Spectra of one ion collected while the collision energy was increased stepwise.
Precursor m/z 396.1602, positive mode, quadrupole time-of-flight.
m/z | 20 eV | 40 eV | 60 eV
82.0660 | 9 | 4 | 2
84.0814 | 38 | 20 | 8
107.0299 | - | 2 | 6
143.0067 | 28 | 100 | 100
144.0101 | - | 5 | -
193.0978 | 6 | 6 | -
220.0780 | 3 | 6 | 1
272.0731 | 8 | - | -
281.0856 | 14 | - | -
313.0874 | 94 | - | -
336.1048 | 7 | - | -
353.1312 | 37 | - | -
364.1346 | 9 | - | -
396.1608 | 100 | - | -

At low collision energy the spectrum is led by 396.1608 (C18H24ClFN5O2+); at high energy, 143.0067 (C7H5ClF+) takes over.
- Which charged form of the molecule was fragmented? [M+H]+
- Formula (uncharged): C18H23ClFN5O2
- Propose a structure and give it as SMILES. COCCN(Cc1ccc(F)cc1Cl)C(=O)c1cn(C2CCNCC2)nn1
